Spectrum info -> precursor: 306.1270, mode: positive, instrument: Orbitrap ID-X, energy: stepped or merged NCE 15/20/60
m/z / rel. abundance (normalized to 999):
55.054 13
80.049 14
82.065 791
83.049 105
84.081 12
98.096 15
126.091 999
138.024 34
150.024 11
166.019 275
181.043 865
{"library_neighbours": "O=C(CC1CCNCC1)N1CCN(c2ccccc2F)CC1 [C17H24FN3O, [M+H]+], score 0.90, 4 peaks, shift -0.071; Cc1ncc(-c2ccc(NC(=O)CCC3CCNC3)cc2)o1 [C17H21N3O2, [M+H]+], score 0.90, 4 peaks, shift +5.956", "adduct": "[M+H]+", "formula": "C15H19N3O2S", "rdbe": "8", "smiles": "C1CC(CC(=O)Nc2nc3ccc(OC)cc3s2)CCN1"}
